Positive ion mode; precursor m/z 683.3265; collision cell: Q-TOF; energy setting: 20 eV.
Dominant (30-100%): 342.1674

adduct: [2M+H]+
formula: C16H19N7O2
